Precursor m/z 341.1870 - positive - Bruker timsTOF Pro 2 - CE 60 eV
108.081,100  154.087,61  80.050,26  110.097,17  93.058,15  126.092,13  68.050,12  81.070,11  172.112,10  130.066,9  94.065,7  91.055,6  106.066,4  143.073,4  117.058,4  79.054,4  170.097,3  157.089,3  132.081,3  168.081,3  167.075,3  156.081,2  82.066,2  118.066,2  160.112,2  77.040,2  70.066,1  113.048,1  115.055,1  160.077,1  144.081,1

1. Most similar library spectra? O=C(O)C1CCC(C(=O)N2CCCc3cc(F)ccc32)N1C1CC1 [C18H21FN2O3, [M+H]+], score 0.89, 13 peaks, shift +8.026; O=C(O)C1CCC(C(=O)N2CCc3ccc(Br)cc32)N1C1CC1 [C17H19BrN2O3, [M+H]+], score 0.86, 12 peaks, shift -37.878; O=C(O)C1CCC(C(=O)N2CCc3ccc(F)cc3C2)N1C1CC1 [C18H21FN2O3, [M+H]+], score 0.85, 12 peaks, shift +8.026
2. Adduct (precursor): [M+H]+
3. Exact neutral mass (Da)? 340.1787
4. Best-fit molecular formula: C20H24N2O3
5. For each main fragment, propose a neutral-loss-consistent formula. 154.087 C8H12NO2+; 126.092 C7H12NO+; 110.097 C7H12N+; 108.081 C7H10N+; 93.058 C6H7N+; 81.070 C6H9+; 80.050 C5H6N+; 68.050 C4H6N+
6. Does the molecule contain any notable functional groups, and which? carboxylic acid, amide, tertiary amine, benzene ring, pyrrolidine
7. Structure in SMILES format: O=C(O)C1CCC(C(=O)N2CC3(CCC3)c3ccccc32)N1C1CC1
